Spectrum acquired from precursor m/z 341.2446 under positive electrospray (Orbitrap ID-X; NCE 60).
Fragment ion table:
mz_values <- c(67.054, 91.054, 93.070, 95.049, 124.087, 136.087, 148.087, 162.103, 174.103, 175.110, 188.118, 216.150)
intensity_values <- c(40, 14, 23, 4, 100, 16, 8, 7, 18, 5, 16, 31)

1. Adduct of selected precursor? [M+H]+
2. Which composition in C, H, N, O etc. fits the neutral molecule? C19H28N6
3. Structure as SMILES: Cc1cc(C)nc(N2C3CCC2CC(n2cc(C(C)(C)C)nn2)C3)n1
